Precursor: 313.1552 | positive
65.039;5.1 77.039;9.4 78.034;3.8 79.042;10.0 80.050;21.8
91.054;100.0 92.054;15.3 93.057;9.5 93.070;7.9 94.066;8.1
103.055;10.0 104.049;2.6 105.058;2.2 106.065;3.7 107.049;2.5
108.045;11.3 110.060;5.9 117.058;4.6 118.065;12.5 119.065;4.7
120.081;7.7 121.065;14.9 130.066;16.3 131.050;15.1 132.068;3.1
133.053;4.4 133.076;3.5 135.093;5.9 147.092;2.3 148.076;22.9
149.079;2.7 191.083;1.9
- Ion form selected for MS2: [M+H]+
- Candidate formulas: C18H20N2O3 (+1.7 ppm), C16H25O4P (-3.6 ppm), C13H26FO5P (-7.3 ppm), C14H26ClFO4 (-7.8 ppm), C13H26F2N2S2 (-8.4 ppm); 37 CHNOPSFCl formulas within 10 ppm
- Top-ranked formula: C18H20N2O3
- Report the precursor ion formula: C18H21N2O3+
- Neutral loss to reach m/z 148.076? C9H11NO2
- Unsaturation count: 10
- What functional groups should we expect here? amide, methoxy, benzene ring, pyridine
- Proposed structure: COc1ccccc1CC(=O)NC1CCOC1c1cccnc1
- MS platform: Bruker timsTOF Pro 2
- Which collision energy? 60 eV
- Collision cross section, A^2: 170.6
